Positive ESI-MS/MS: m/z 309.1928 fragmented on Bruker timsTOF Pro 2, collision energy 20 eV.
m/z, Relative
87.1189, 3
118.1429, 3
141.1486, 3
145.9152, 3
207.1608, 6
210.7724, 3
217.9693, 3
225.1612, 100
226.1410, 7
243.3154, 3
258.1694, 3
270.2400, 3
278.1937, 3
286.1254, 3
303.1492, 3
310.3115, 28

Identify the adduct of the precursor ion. [M+H]+. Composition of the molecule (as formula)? C15H24N4O3. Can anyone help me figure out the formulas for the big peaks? 225.1612 C12H21N2O2+, 207.1608 C11H19N4+. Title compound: 1-[4-methyl-3-(3-methyl-1,2,4-oxadiazol-5-yl)piperazine-1-carbonyl]cyclohexan-1-ol. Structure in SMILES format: Cc1noc(C2CN(C(=O)C3(O)CCCCC3)CCN2C)n1.
